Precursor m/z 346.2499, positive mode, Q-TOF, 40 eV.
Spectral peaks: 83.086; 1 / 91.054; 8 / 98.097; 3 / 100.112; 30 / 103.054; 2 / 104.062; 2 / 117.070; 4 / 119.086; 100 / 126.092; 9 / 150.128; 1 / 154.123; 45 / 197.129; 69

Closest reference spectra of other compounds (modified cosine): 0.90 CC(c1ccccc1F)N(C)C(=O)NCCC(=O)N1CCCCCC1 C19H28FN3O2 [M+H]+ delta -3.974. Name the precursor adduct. [M+H]+. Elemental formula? C20H31N3O2. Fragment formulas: 197.129 C10H17N2O2+; 154.123 C9H16NO+; 119.086 C9H11+. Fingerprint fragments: 91.054 = benzyl/tropylium. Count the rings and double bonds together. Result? 7. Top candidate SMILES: O=C(NCCC(=O)N1CCCCCC1)N(C)Cc1ccc(CC)cc1.
